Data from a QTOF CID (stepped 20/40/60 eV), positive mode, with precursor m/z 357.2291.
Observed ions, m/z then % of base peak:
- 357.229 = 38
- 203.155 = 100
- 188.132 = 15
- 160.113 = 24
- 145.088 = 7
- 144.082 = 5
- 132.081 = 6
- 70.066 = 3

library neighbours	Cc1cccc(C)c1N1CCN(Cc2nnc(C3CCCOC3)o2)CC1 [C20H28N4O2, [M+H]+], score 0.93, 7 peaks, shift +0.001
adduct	[M+H]+
neutral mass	356.2212
formula	C20H28N4O2
rdbe	9
name	1-(2,3-dimethylphenyl)-4-{[5-(oxan-3-yl)-1,3,4-oxadiazol-2-yl]methyl}piperazine
smiles	Cc1cccc(N2CCN(Cc3nnc(C4CCCOC4)o3)CC2)c1C
